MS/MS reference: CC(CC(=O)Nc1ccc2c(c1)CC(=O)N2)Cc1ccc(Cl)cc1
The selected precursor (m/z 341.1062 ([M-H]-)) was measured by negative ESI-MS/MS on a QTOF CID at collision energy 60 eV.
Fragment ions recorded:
m/e: 119.062,120.045,131.039,145.040,146.049,147.056,157.040,158.061,172.077,173.035,199.051,215.081
norm. int.: 9,16,6,11,100,37,3,13,41,29,6,3
CCS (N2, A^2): 184.6
